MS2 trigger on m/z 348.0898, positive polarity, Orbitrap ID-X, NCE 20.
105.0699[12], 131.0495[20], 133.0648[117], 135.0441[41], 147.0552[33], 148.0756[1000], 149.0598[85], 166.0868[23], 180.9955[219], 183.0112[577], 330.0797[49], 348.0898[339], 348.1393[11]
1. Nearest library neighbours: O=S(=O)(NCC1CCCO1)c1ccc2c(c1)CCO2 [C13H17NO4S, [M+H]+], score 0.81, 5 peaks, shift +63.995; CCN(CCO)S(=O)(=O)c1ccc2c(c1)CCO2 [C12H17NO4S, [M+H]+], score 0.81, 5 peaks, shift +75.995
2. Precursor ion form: [M+H]+
3. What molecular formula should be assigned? C17H17NO5S
4. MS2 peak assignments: 183.0112 C8H7O3S+; 180.9955 C8H5O3S+; 148.0756 C9H10NO+
5. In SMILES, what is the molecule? O=C(O)c1cccc(CCNS(=O)(=O)c2ccc3c(c2)CCO3)c1
